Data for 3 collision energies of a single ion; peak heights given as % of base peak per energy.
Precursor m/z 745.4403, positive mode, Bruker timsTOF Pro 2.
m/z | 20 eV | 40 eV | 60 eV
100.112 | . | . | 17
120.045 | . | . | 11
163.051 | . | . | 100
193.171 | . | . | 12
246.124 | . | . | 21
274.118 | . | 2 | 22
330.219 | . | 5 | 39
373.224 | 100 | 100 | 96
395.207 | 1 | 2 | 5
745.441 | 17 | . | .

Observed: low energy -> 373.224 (C20H29N4O3+) base peak; high energy -> 163.051 (C8H7N2O2+) base peak.
{"adduct": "[2M+H]+", "formula": "C20H28N4O3", "name": "{3-[4-(3-methylpiperidine-1-carbonyl)piperidine-1-carbonyl]phenyl}urea", "smiles": "CC1CCCN(C(=O)C2CCN(C(=O)c3cccc(NC(N)=O)c3)CC2)C1"}
